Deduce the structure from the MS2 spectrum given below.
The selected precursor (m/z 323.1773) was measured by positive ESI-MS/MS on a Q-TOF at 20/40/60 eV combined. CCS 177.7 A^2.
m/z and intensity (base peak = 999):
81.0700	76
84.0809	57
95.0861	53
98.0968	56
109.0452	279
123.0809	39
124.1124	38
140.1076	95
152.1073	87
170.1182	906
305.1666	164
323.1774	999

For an [M+H]+ ion, the uncharged species has mass 323.1773 - 1.0073 = 322.1700 Da.
Accurate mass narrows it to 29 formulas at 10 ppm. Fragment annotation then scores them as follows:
C14H24F2N2O4 -1.2 ppm, 76%
C17H23FN2O3 +2.3 ppm, 100%
C11H24FN6O2P +5.5 ppm, 100%
C20H22N2O2 +5.9 ppm, 76%
C10H20F2N8O2 +7.1 ppm, 91%
Equal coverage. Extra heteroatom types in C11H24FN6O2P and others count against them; C17H23FN2O3 stands (+2.3 ppm, RDBE 7).
Taking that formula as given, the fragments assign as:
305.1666 C17H22FN2O2+, loss of water (H2O)
170.1182 C9H16NO2+, loss of C8H8FNO
152.1073 C9H14NO+, loss of C8H10FNO2
140.1076 C8H14NO+, loss of C9H10FNO2
109.0452 C7H6F+, loss of C10H18N2O3; fluorobenzyl
84.0809 C5H10N+, loss of C12H14FNO3; tetrahydropyridinium (piperidine type)
81.0700 C6H9+, loss of C11H15FN2O3
Structure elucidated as O=C(O)CCC1CCCCN1CC(=O)NCc1ccc(F)cc1; its formula is C17H23FN2O3.
